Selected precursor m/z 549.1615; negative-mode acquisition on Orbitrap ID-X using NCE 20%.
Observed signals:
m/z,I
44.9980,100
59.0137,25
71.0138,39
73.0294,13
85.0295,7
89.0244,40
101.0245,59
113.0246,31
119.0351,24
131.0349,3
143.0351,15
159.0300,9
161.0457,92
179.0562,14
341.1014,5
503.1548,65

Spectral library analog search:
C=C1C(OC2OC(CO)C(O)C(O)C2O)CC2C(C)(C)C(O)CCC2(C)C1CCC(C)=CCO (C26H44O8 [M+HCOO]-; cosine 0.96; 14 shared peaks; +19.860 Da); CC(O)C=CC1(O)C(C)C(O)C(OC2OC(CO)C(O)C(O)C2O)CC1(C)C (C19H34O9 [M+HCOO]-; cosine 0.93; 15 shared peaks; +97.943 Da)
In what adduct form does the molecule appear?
[M+HCOO]-
Formulas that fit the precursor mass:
C25H28O11 (+0.3 ppm), C29H26ClF5 (-2.0 ppm), C14H31ClF2N4O11 (-2.6 ppm), C19H24N10O5S (-3.7 ppm); 218 CHNOPSFCl formulas within 5 ppm
Formula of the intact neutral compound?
C25H28O11
What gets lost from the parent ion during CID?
CH2O2 (formic acid from the adduct) to 503.1548
To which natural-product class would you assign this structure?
Shikimates and Phenylpropanoids; Lignans
Which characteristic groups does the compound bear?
alcohol; methoxy; glycoside; benzene ring; furan
Structure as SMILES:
COc1cc(C(O)CCOC2OC(CO)C(O)C(O)C2O)cc2cc(-c3ccc4c(c3)OCO4)oc12
Organisms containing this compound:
Styrax obassis
